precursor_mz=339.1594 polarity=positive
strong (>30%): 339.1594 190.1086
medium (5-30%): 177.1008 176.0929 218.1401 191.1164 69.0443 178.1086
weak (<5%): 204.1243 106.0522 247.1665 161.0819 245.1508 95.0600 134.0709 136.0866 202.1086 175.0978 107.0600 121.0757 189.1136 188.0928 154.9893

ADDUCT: [M+H]+
NEUTRAL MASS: 338.1525
CANDIDATE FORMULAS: C14H22N6O2S (-1.1 ppm), C16H25F3O2S (-1.8 ppm), C14H19F5N4 (-2.6 ppm), C9H22F4N6OS (+2.8 ppm), C13H26N2O6S (+2.9 ppm); 24 CHNOPSFCl formulas within 5 ppm
FORMULA: C14H22N6O2S
SMILES: CCS(=O)(=O)N1CCN(c2nnc(-c3cccn3C)n2C)CC1
INSTRUMENT: Orbitrap ID-X
COLLISION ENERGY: stepped or merged NCE 20/45/60
